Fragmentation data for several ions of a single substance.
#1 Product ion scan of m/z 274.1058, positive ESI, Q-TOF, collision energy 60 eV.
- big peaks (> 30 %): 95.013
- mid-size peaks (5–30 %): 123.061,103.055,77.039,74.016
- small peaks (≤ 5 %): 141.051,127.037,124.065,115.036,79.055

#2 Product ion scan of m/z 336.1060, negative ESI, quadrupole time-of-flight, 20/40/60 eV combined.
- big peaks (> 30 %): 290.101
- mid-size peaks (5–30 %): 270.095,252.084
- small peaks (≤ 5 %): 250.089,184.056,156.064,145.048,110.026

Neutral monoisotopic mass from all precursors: 291.1091 from 274.1058 as [M+H-H2O]+, 291.1078 from 336.1060 as [M+HCOO]-.
Q: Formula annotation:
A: C13H16F3NO3
Q: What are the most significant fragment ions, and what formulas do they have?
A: from the [M+H-H2O]+ precursor, 141.051 C8H7F2+; 127.037 C4H6F3O+; 95.013 C5H3O2+; 77.039 C6H5+
Q: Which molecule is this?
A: N-{[1-hydroxy-3-(trifluoromethyl)cyclohexyl]methyl}furan-2-carboxamide
Q: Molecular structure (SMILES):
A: C(F)(F)(F)C1CCCC(O)(CNC(=O)c2ccco2)C1
